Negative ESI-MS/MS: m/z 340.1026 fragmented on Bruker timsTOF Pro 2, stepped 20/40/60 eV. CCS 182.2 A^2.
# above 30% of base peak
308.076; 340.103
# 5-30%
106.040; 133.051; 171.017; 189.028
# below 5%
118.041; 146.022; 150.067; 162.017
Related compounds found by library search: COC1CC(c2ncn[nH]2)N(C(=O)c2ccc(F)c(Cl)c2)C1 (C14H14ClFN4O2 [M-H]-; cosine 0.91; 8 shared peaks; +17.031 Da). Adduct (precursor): [M-H]-. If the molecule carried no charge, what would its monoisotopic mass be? 341.1100. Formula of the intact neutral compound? C14H14F3N5O2. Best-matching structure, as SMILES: c1(C(=O)N2CC(OC)CC2c2ncn[nH]2)ccc(C(F)(F)F)cn1.
